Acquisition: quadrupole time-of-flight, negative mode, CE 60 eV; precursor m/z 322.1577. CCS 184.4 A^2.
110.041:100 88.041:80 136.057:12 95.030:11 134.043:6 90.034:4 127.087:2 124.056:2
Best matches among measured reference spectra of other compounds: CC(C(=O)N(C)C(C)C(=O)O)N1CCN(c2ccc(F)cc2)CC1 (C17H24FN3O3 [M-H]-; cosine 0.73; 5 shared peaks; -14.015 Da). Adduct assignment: [M-H]-. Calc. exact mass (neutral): 323.1645. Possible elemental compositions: C16H22FN3O3 (+1.4 ppm), C11H26ClN7S (-2.8 ppm), C16H25ClF3N (+6.9 ppm); 28 CHNOPSFCl formulas within 10 ppm. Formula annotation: C16H22FN3O3. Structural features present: carboxylic acid; amide; tertiary amine; aniline nitrogen; benzene ring; piperazine; aryl fluoride. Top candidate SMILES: C1CN(C(C)C(=O)NC(C)C(=O)O)CCN1c1ccc(F)cc1.
